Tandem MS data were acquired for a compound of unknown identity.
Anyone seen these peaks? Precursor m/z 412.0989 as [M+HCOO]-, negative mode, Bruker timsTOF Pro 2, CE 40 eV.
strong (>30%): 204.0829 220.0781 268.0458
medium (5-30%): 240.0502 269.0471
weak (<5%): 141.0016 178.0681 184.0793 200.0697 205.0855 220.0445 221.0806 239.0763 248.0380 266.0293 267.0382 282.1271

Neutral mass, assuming [M+HCOO]-: 412.0989 - 44.9982 = 367.1007 Da.
formula_candidates=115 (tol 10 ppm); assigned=C16H18FN3O4S; error=+1.3 ppm; rdbe=9
The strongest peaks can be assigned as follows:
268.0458 C12H11FNO3S-, loss of C5H8N2O3
240.0502 C11H11FNO2S-, loss of C6H8N2O4
204.0829 C12H11FNO-, loss of C5H8N2O5S
In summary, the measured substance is c1cc(C(=O)N2CCC=C(F)C2)ccc1S(=O)(=O)N1CCNC(=O)C1, of composition C16H18FN3O4S.
